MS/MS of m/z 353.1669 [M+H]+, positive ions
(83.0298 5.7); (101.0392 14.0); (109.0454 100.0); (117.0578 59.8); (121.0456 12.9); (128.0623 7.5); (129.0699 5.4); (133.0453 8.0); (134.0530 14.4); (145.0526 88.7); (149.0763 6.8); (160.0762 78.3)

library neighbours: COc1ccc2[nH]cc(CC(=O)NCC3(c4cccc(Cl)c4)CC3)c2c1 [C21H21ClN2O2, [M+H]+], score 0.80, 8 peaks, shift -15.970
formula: C21H21FN2O2
precursor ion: C21H22FN2O2+
smiles: COc1ccc2[nH]cc(CC(=O)NCC3(c4ccccc4F)CC3)c2c1
instrument: Bruker timsTOF Pro 2
collision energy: 60 eV
ccs: 184.8
